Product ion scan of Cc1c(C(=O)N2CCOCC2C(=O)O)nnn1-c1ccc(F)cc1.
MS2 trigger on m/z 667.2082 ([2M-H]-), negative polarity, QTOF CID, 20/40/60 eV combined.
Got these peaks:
148.0565:10 176.0625:24 220.0526:5 333.1002:100
Ion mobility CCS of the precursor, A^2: 242.7
